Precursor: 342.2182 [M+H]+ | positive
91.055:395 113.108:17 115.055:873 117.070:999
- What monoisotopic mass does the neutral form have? 341.2103
- Possible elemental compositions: C11H29FN7O2P (+1.4 ppm), C17H28FN3O3 (-1.6 ppm), C20H27N3O2 (+1.7 ppm), C15H28ClN7 (+4.3 ppm), C13H32FN5S2 (+7.6 ppm); 28 CHNOPSFCl formulas within 10 ppm
- Molecular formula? C20H27N3O2
- Annotated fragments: 117.070 C9H9+, 115.055 C9H7+, 91.055 C7H7+
- Elucidated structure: CC(C(=O)NC1CC1)N1CCN(C(=O)C2(c3ccccc3)CC2)CC1
- Instrument: Bruker timsTOF Pro 2
- CE: 60 eV
- CCS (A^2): 187.4
